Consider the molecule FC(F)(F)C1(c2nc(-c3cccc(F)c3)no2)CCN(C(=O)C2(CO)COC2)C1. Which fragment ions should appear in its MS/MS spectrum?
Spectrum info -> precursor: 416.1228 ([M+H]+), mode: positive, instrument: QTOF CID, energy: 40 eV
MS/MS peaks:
85.028 53
95.029 4
115.039 4
118.047 5
146.042 79
149.051 32
163.031 100
166.048 49
262.079 19
282.085 13
302.090 6
416.121 12
CCS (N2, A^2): 190.1
